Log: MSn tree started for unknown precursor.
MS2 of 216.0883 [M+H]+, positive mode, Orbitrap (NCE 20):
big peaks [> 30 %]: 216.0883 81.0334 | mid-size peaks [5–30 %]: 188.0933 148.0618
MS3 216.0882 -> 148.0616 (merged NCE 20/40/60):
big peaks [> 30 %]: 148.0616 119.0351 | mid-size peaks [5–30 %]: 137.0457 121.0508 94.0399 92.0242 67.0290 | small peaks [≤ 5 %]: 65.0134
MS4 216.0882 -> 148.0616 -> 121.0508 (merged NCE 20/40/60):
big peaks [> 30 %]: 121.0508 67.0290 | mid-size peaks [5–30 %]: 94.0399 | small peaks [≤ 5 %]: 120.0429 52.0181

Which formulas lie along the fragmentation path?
C10H10N5O+ -(C4H4O)-> C6H6N5+ -(CHN)-> C5H5N4+
Question: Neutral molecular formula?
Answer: C10H9N5O
Question: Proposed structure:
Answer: c1coc(CNc2ncnc3nc[nH]c23)c1
Question: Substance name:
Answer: kinetin
